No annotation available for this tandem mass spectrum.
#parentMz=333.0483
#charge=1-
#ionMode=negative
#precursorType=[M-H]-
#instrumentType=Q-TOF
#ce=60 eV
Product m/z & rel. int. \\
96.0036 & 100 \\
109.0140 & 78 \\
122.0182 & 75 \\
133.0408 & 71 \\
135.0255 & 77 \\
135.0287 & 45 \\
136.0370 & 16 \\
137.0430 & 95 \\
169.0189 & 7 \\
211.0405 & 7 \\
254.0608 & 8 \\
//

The [M-H]- assignment implies a neutral mass of 333.0483 + 1.0073 = 334.0556 Da.
Exam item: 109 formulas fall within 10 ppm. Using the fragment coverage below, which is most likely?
C14H14N4O2S2 -0.7 ppm, 99%
C10H11FN4O8 -1.5 ppm, 100%
C14H11F5N2S -2.2 ppm, 100%
C16H15ClN2O2S +3.9 ppm, 99%
Fragment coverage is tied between C16H15ClN2O2S and C10H11FN4O8; the assignment is C16H15ClN2O2S (+3.9 ppm, RDBE 10).
Consistent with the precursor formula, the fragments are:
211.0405 C10H10ClNO2-, loss of C6H4NS
169.0189 C7H6ClN2O-, loss of C9H8OS
137.0430 C8H9S-, loss of C8H5ClN2O2
136.0370 C8H8S-, loss of C8H6ClN2O2
135.0287 C8H7S-, loss of C8H7ClN2O2
133.0408 C7H5N2O-, loss of C9H9ClOS
109.0140 C6H5S-, loss of C10H9ClN2O2
96.0036 C5H4S-, loss of C11H10ClN2O2
The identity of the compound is Clc1ccc(NC(=O)C2CC2c2ccc(C)s2)cc1C(N)=O, formula C16H15ClN2O2S.
